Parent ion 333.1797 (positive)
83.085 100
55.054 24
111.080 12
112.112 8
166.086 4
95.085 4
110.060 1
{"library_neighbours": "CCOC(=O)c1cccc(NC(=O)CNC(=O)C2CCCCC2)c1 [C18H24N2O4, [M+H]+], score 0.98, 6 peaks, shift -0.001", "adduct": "[M+H]+", "formula": "C18H24N2O4", "smiles": "COC(=O)c1ccc(NC(=O)CNC(=O)C2CCCCC2)c(C)c1", "instrument": "Orbitrap ID-X", "collision_energy": "60% (normalized)"}
